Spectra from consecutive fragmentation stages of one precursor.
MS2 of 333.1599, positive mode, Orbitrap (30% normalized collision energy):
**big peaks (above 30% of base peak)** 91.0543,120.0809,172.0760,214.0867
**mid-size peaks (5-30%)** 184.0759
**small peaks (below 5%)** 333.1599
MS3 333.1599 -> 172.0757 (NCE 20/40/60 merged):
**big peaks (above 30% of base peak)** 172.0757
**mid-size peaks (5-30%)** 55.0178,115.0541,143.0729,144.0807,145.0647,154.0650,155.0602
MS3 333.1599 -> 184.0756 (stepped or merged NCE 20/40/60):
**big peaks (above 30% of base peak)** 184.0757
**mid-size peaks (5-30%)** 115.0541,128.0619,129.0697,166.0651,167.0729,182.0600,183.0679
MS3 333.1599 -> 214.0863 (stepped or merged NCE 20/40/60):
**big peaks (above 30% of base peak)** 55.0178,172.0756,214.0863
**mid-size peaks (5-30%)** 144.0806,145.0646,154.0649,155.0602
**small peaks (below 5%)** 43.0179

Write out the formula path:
C21H21N2O2+ -(C10H11NO)-> C11H10NO+
C21H21N2O2+ -(C9H11NO)-> C12H10NO+
C21H21N2O2+ -(C8H9N)-> C13H12NO2+
Precursor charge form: [M+H]+. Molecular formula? C21H20N2O2. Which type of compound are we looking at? Benzoxazines. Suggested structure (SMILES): CC(=O)Nc1cccc2ccc3c(c12)CN(Cc1ccccc1)CO3.
